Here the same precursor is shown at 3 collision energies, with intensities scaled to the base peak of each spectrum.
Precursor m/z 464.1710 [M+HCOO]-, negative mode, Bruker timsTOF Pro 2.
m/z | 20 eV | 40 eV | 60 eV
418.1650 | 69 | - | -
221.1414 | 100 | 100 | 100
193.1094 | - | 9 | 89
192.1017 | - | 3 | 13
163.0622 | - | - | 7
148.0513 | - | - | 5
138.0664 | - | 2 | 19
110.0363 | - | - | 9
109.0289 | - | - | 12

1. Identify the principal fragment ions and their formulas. 418.1650 C20H25ClN5O3-, 221.1414 C11H17N4O-, 193.1094 C9H13N4O-, 138.0664 C6H8N3O-
2. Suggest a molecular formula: C20H26ClN5O3
3. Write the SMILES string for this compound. CCOc1cc(NC2CCN(C(=O)NCc3ccc(Cl)cc3OC)CC2)ncn1
